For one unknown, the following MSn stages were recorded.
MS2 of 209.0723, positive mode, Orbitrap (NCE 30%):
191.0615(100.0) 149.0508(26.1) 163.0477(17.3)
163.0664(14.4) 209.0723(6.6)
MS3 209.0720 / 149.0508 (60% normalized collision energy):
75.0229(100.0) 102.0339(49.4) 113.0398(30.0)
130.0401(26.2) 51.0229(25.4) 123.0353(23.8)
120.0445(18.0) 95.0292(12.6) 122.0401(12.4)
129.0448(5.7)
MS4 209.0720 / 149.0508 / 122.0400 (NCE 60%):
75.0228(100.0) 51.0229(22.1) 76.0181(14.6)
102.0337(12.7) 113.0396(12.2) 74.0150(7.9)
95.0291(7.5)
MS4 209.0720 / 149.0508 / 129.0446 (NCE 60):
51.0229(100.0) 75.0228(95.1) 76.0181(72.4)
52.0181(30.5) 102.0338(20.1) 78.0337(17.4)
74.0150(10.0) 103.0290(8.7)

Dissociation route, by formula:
C10H10FN2O2+, minus C2H4O2 gives C8H6FN2+, minus CHN gives C7H5FN+
C10H10FN2O2+, minus C2H4O2 gives C8H6FN2+, minus FH gives C8H5N2+
Adduct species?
[M+H]+
Based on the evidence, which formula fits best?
C10H9FN2O2
Propose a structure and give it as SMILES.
O=C(O)CCc1nc2c(F)cccc2[nH]1
